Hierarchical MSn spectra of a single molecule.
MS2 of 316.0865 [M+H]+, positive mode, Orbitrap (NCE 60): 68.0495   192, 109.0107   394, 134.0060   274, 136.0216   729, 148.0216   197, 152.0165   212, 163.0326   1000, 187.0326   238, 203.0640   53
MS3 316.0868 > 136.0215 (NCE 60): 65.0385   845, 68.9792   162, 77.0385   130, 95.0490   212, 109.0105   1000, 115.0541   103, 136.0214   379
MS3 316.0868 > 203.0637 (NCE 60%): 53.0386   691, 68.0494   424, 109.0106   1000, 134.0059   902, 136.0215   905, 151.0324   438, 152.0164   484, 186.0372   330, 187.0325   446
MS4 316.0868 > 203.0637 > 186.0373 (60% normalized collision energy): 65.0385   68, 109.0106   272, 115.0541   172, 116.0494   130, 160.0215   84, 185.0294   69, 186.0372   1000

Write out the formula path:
C14H14N5O2S+ -(C7H8N4O2)-> C7H6NS+
C14H14N5O2S+ -(C3H3N3O2)-> C11H11N2S+ -(H3N)-> C11H8NS+
{"formula": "C14H13N5O2S", "smiles": "O=C(O)c1cn(C2CCN(c3nc4ccccc4s3)C2)nn1"}
